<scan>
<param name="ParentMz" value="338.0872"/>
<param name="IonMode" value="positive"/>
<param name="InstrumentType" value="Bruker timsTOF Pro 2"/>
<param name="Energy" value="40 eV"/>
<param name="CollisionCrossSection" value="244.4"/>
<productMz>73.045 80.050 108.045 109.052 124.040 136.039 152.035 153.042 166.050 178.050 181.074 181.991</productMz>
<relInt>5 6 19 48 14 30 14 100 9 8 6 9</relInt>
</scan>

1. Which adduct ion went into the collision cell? [M+H]+
2. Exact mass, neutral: 337.0796
3. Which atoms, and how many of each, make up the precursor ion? C13H18F2NO5S+
4. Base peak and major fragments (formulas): 181.991 C7H4NO3S+, 178.050 C9H8NO3+, 153.042 C7H7NO3+, 152.035 C7H6NO3+, 136.039 C7H6NO2+, 124.040 C6H6NO2+, 109.052 C6H7NO+, 108.045 C6H6NO+
5. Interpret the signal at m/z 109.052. C6H7NO+
6. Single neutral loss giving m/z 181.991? C6H14F2O2
7. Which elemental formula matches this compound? C13H17F2NO5S
8. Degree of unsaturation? 5
9. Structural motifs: ester, phenol, aniline nitrogen, sulfonamide, benzene ring
10. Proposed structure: CCOC(=O)c1ccc(NS(=O)(=O)CCC(C)(F)F)c(O)c1
